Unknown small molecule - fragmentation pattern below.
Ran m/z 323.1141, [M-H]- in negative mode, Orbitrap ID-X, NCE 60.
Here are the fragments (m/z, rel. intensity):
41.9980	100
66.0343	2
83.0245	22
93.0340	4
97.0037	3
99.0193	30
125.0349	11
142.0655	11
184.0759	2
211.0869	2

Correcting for [M-H]-, the parent compound comes out at 323.1141 + 1.0073 = 324.1214 Da.
5 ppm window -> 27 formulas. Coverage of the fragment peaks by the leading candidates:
C11H17N8O2P +0.5 ppm, 100%
C9H20N6O5S -0.7 ppm, 100%
C17H16N4O3 -2.7 ppm, 100%
Result: C17H16N4O3 (-2.7 ppm, RDBE 12). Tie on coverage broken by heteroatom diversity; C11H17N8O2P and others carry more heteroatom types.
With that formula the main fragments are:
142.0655 C10H8N-, loss of C7H7N3O3
125.0349 C5H5N2O2-, loss of C12H10N2O
99.0193 C3H3N2O2-, loss of C14H12N2O
83.0245 C3H3N2O-, loss of C14H12N2O2
41.9980 CNO-, loss of C16H15N3O2; cyanate
Cleavage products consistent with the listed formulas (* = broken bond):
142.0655 *c1ccc(-n2cccc2)cc1
99.0193 *N1C(=O)CNC1=O
Result: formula C17H16N4O3, SMILES O=C(c1ccc(-n2cccc2)cc1)N1CC(N2C(=O)CNC2=O)C1
